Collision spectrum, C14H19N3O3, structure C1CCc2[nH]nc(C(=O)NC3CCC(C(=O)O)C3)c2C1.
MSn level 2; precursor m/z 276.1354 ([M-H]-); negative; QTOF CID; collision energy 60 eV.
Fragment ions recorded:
strong (>30%): 93.0458 117.0464 119.0612 121.0768 128.0712
medium (5-30%): 78.0347 82.0306 110.0605 118.0406 146.0725
weak (<5%): 232.1456
